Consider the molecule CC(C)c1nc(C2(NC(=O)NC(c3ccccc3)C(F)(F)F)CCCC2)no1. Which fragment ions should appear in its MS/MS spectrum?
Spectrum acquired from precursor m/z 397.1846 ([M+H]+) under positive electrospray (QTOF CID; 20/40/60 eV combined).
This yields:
> 397.1851=35 C19H24F3N4O2+
> 222.1241=97 C11H16N3O2+
> 219.0747=26 C9H10F3N2O+
> 196.1447=350 C10H18N3O+
> 179.1182=999 C10H15N2O+
> 176.0686=137 C8H9F3N+
> 159.0419=298 C8H6F3+
> 109.0765=323 C6H9N2+
> 109.0452=104
> 84.0813=299 C5H10N+
> 67.0549=62 C5H7+
CCS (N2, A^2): 189.1
